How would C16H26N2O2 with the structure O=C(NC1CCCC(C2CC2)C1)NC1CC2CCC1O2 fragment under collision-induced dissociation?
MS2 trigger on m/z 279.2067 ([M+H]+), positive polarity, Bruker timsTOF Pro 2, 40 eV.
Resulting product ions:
+++ >30% | 79.054 [C6H7+] / 96.081 [C6H10N+] / 97.065 [C6H9O+] / 114.092 [C6H12NO+]
++ 5-30% | 67.054 [C5H7+] / 72.044 [C3H6NO+] / 77.039 [C6H5+] / 81.070 [C6H9+]
+ <5% | 70.065 [C4H8N+]
